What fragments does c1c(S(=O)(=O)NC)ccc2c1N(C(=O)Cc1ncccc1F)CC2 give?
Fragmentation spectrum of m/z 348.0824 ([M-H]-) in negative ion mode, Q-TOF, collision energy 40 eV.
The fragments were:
93.997   25; 117.059   10; 136.021   75; 145.077   6; 147.093   13; 180.012   3; 181.020   57; 209.039   13; 211.055   100
CCS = 174.9
